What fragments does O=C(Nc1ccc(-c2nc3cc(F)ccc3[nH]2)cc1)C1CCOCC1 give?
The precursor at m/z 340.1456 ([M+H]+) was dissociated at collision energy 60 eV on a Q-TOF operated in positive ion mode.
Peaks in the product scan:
83.029: 27 / 110.040: 64 / 118.053: 7 = C7H6N2+ / 199.067: 10 /
200.075: 26 / 211.067: 11 = C13H8FN2+ / 226.077: 10 = C13H9FN3+ / 227.085: 17 /
228.094: 100 = C13H11FN3+ / 229.086: 33 / 230.080: 4 / 254.073: 3 = C14H9FN3O+
